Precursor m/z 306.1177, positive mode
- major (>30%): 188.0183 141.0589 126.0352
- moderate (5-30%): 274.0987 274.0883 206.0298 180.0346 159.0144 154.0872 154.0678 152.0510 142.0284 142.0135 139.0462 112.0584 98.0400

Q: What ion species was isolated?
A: [M+H]+
Q: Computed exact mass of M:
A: 305.1097
Q: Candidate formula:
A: C13H20FNO4S
Q: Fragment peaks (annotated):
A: 274.0883 C12H17FNO3S+; 126.0352 C6H5FNO+; 98.0400 C5H5FN+
Q: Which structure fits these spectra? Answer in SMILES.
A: COc1cc(F)ccc1NS(=O)(=O)CC(OC)C(C)C
Q: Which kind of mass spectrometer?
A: Bruker timsTOF Pro 2
Q: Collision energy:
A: stepped 20/40/60 eV
Q: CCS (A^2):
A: 163.8
